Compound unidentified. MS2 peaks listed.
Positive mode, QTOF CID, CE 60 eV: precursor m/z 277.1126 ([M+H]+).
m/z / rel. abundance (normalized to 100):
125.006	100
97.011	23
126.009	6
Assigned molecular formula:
C13H16N4OS
What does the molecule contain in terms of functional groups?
amide; piperidine; thiophene
Structure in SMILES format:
Cc1ccsc1C(=O)N1CCCC(n2cncn2)C1
